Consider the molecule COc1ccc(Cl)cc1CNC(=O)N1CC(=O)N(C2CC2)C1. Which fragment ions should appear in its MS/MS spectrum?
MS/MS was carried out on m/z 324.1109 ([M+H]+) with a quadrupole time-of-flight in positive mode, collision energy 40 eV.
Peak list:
70.0660|9% (C4H8N+),
89.0372|7% (C7H5+),
91.0553|6% (C7H7+),
99.0009|5% (C5H4Cl+),
125.0162|100% (C7H6Cl+),
125.1337|6%,
127.0308|9% (C7H8Cl+),
155.0264|96% (C8H8ClO+)
CCS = 245.2
